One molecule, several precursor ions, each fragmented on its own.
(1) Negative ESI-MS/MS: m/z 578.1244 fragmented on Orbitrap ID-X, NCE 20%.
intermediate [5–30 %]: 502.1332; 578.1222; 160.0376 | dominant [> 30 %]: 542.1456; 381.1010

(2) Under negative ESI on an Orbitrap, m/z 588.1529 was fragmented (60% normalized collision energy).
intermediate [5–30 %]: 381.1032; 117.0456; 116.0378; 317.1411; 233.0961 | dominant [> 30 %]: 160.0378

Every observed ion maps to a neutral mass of 543.1550 from 578.1244 as [M+Cl]-, 543.1547 from 588.1529 as [M+HCOO]-.
FORMULA	C26H24F3N5O3S
FRAGMENTS	from the [M+HCOO]- precursor, 317.1411 C19H17N4O-, 160.0378 C7H5F3N-, 117.0456 C7H5N2-
SMILES	n1c(CCCNC(=O)Nc2ccc(C(F)(F)F)cc2)cc(-c2ccccc2)n1-c1ccc(S(N)(=O)=O)cc1
NAME	PTUPB
